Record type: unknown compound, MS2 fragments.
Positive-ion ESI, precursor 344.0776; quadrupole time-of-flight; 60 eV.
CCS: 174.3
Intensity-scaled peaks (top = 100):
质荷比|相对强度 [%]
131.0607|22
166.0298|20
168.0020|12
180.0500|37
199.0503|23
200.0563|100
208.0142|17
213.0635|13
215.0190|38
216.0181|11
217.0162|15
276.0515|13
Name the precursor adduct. [M+H]+
Can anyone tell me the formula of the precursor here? C15H14ClF3N3O+
Key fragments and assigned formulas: 276.0515 C11H10ClF3N3+
What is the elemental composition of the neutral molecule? C15H13ClF3N3O
Number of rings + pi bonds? 9
Predicted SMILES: Cc1cc(NC(=O)C2CC2)n(-c2cc(C(F)(F)F)ccc2Cl)n1
Exam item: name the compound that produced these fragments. N-{1-[2-chloro-5-(trifluoromethyl)phenyl]-3-methyl-1H-pyrazol-5-yl}cyclopropanecarboxamide
